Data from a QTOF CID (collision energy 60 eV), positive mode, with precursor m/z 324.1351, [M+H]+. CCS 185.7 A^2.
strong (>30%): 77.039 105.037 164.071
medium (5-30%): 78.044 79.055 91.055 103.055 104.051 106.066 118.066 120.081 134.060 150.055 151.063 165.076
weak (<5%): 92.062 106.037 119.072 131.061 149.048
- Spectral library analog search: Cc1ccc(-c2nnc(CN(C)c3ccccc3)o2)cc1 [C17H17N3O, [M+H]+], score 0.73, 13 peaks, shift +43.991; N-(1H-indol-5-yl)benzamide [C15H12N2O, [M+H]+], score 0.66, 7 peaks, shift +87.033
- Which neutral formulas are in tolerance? C18H17N3O3 (+2.6 ppm), C15H21ClF3NO (+4.5 ppm), C9H22N7O2PS (-4.7 ppm), C16H14FN7 (-5.1 ppm), C10H22ClN7OS (-5.2 ppm); 43 CHNOPSFCl formulas within 10 ppm
- Based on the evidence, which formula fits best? C18H17N3O3
- Which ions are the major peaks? 164.071 C9H10NO2+; 151.063 C8H9NO2+; 150.055 C8H8NO2+; 120.081 C8H10N+; 106.066 C7H8N+; 103.055 C8H7+; 91.055 C7H7+; 77.039 C6H5+
- Signature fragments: 77.039 = phenyl
- Structure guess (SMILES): C(=O)(OCc1nnc(-c2ccccc2)o1)c1cccc(N(C)C)c1
